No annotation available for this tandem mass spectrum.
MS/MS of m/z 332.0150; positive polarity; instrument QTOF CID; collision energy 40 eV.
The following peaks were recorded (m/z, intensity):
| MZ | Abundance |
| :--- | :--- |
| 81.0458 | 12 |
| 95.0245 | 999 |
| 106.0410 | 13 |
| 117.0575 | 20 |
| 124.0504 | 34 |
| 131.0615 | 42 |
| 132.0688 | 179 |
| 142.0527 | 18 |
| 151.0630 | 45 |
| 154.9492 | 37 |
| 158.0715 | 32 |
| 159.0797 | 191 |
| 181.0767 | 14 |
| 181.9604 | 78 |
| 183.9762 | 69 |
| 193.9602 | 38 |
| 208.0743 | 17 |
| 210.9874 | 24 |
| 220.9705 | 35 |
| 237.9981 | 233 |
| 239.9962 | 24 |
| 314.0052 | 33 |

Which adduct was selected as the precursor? [M+H]+. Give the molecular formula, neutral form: C13H10BrN5O. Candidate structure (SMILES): O=C(Nc1cnn(-c2ccccc2Br)c1)c1cc[nH]n1.
